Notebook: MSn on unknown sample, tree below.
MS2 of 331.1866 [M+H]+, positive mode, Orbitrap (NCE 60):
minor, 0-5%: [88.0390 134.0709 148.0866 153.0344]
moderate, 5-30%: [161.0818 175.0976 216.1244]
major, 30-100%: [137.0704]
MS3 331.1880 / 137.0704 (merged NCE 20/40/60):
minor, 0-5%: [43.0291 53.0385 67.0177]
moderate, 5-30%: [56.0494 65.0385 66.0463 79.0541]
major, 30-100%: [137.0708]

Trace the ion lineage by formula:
C16H23N6O2+, minus C9H14N4O gives C7H9N2O+
- Composition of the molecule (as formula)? C16H22N6O2
- Assigned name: N-{1-[1-(1,3,5-trimethyl-1H-pyrazole-4-carbonyl)pyrrolidin-3-yl]-1H-pyrazol-4-yl}acetamide
- Report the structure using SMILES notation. CC(=O)Nc1cnn(C2CCN(C(=O)c3c(C)nn(C)c3C)C2)c1
